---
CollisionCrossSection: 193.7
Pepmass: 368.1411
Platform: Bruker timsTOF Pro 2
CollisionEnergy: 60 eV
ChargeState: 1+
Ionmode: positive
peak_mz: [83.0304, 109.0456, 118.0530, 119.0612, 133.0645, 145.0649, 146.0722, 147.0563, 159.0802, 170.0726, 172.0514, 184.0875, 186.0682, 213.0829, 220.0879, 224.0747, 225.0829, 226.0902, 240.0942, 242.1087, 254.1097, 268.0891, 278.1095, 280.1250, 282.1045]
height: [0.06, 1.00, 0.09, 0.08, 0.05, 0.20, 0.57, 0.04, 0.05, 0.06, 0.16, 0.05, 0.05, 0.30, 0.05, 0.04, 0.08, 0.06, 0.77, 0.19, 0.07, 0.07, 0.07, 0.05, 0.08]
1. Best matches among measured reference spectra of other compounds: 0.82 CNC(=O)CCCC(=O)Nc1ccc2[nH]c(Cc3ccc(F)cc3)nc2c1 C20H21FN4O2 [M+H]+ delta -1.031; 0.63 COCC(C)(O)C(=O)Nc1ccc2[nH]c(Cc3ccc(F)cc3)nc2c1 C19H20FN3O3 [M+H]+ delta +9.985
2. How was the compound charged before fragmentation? [M+H]+
3. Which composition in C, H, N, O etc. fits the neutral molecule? C20H18FN3O3
4. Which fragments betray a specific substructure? 109.0456 = fluorobenzyl
5. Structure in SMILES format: O=C(CC1COC(=O)C1)Nc1ccc2[nH]c(Cc3ccc(F)cc3)nc2c1
6. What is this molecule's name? N-{2-[(4-fluorophenyl)methyl]-1H-1,3-benzodiazol-5-yl}-2-(5-oxooxolan-3-yl)acetamide
